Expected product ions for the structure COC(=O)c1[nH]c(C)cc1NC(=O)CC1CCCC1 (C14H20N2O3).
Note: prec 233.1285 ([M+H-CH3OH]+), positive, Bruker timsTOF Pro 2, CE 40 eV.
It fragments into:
m/z 123.056 | 1000 C6H7N2O+; 95.061 | 979 C5H7N2+; 83.085 | 202 C6H11+; 147.055 | 183 C8H7N2O+; 125.072 | 91 C6H9N2O+; 68.049 | 87 C4H6N+; 119.061 | 75 C7H7N2+; 78.033 | 53 C5H4N+; 97.077 | 30 C5H9N2+; 161.073 | 28 C9H9N2O+; 165.066 | 21 C8H9N2O2+; 82.054 | 20
